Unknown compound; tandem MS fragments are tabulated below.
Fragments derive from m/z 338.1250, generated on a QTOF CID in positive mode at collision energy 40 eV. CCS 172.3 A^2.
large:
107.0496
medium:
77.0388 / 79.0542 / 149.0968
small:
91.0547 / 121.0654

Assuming [M+H]+, what neutral mass results? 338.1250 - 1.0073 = 337.1177 Da.
Elemental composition C17H23NO2S2 (+2.1 ppm, RDBE 7), picked from 58 formulas within 10 ppm.
Working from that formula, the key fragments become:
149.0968 C10H13O+, loss of C7H11NOS2
107.0496 C7H7O+, loss of C10H17NOS2
91.0547 C7H7+, loss of C10H17NO2S2; benzyl/tropylium
79.0542 C6H7+, loss of C11H17NO2S2
77.0388 C6H5+, loss of C11H19NO2S2; phenyl
Structural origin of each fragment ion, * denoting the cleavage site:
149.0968 *Cc1ccccc1OC(C)C
107.0496 *Cc1ccccc1O*
91.0547 *Cc1ccccc1*
79.0542 *c1ccccc1*
Formula C17H23NO2S2 - structure CC(C)Oc1ccccc1CS(=O)Cc1csc(C(C)C)n1.
